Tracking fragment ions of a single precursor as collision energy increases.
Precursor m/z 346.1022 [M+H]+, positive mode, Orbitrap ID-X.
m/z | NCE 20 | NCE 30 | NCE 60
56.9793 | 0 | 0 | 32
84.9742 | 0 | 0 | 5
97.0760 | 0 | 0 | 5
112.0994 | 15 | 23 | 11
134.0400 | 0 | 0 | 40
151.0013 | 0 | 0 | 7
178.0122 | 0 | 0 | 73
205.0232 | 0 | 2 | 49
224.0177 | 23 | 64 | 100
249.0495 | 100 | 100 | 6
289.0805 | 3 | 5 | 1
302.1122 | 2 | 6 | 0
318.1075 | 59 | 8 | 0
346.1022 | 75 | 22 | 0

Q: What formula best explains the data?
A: C17H16FN3O2S
Q: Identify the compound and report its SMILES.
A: O=C(c1csc(-c2ccc(F)cc2)n1)N1CCN(C2CC2)C(=O)C1
